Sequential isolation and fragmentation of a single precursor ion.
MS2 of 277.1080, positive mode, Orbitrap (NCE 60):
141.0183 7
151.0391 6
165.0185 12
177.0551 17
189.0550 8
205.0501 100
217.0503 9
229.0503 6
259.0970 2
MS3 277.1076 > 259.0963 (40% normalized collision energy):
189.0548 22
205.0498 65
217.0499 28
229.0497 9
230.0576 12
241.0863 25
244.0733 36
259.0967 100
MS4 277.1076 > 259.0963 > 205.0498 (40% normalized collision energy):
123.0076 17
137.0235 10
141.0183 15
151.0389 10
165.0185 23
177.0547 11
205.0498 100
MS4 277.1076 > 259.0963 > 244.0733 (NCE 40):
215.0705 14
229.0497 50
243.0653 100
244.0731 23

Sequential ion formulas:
C15H17O5+ -(H2O)-> C15H15O4+ -(C4H6)-> C11H9O4+
C15H17O5+ -(H2O)-> C15H15O4+ -(CH3)-> C14H12O4+
Question: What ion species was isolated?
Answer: [M+H]+
Question: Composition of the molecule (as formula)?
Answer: C15H16O5
Question: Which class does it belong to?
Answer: Benzopyrans / 1-benzopyrans
Question: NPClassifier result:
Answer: Polyketides / Chromanes / Chromones
Question: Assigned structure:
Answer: Cc1cc(=O)c2c(O)c3c(cc2o1)OC(C(C)(C)O)C3
Question: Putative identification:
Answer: Visammiol
